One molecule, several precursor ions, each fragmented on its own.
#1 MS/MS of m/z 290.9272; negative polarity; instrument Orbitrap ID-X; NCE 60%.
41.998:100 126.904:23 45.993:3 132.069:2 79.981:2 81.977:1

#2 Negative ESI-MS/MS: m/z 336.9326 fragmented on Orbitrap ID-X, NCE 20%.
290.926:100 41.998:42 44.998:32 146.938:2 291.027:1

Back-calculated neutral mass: 291.9345 from 290.9272 as [M-H]-; 291.9344 from 336.9326 as [M+HCOO]-.
1. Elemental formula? C7H5IN2O3
2. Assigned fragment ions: from the [M-H]- precursor, 126.904 I-, 41.998 CNO-
3. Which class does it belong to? Benzenoids > Benzene and substituted derivatives > Benzoic acids and derivatives
4. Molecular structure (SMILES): NC(=O)c1ccc(I)c([N+](=O)[O-])c1
5. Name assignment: 4-Iodo-3-nitrobenzamide
